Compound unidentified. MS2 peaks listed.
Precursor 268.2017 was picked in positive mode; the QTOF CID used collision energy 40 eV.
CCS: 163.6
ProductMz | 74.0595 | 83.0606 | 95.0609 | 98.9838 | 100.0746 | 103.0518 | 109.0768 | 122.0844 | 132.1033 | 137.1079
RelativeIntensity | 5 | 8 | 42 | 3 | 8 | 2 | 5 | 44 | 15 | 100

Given [M+H]+, one obtains M = 268.2017 - 1.0073 = 267.1944 Da.
We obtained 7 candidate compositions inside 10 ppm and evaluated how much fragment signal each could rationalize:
C14H25N3O2 -0.9 ppm, 95%
C7H25N9S -3.5 ppm, 6%
C7H22FN9O +4.8 ppm, 68%
C11H26FN3O3 -5.2 ppm, 9%
C10H21N9 +9.1 ppm, 91%
Discriminating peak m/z 132.1033: C14H25N3O2 explains as C6H14NO2+; C10H21N9 has no candidate.
Fragments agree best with C14H25N3O2, which has 4 rings plus double bonds and a -0.9 ppm error.
Formulas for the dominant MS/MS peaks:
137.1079 C8H13N2+, loss of C6H13NO2
132.1033 C6H14NO2+, loss of C8H12N2
122.0844 C7H10N2+, loss of C7H16NO2
100.0746 C5H10NO+, loss of C9H16N2O; methylene-morpholinium
83.0606 C4H7N2+, loss of C10H19NO2
Final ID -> COCC1CN(Cc2c[nH]nc2C(C)(C)C)CCO1 | C14H25N3O2
